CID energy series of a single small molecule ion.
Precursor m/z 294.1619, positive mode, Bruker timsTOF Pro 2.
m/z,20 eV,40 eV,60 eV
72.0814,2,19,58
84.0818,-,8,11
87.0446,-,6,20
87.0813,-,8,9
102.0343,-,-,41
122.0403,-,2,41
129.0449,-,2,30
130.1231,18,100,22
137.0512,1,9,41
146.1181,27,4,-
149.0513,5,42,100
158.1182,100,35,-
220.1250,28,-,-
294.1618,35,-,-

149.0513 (C8H6FN2+) becomes the base peak at high energy, while 158.1182 (C8H16NO2+) holds that role at low energy.
Adduct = [M+H]+
Formula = C15H20FN3O2
Smiles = CCOC(=O)C(C)(C)N(C)Cc1nc2c(F)cccc2[nH]1
